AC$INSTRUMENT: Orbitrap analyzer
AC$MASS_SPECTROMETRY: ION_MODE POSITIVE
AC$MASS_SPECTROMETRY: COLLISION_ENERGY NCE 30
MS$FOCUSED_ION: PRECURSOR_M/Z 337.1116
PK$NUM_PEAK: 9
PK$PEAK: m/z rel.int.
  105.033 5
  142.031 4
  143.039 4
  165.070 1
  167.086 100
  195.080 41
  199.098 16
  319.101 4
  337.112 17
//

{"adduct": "[M+H]+", "formula": "C18H16N4OS", "fragments": "195.080 C14H11O+, 167.086 C13H11+, 105.033 C7H5O+", "diagnostic_ions": "105.033 = benzoyl", "groups": "ketone, thioether, benzene ring, pyrimidine", "smiles": "Nc1cc(N)nc(SC(C(=O)c2ccccc2)c2ccccc2)n1"}
